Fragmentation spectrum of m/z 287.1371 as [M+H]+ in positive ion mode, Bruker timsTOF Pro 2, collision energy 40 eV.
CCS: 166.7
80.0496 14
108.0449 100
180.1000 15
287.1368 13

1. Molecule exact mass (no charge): 286.1293
2. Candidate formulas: C16H21ClF2 (-0.6 ppm), C14H17F3N2O (+1.8 ppm), C12H14N8O (+2.7 ppm), C12H22N4S2 (+4.3 ppm); 29 CHNOPSFCl formulas within 10 ppm
3. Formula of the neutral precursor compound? C14H17F3N2O
4. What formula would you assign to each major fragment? 180.1000 C8H13F3N+, 108.0449 C6H6NO+, 80.0496 C5H6N+
5. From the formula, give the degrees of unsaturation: 6
6. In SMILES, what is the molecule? CC1(C)CN(C(=O)c2cccnc2)CCC1C(F)(F)F
